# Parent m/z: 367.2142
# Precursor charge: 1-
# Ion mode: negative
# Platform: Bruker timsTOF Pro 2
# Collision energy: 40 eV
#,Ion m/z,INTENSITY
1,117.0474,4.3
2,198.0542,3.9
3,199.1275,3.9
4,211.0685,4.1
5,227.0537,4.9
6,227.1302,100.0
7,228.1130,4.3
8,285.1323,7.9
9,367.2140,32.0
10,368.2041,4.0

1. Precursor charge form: [M-H]-
2. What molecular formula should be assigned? C21H28N4O2
3. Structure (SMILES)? O=C(COC1CCCCC1)Nc1ccc(-c2nnc3n2CCCCC3)cc1
